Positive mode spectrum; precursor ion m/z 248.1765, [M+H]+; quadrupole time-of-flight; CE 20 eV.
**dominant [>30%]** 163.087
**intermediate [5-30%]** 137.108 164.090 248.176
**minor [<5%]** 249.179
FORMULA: C14H21N3O
FRAGMENTS: 163.087 C9H11N2O+; 137.108 C8H13N2+
NAME: 3-cyclopentyl-1-(2,4,6-trimethylpyridin-3-yl)urea
SMILES: c1(NC(=O)NC2CCCC2)c(C)cc(C)nc1C
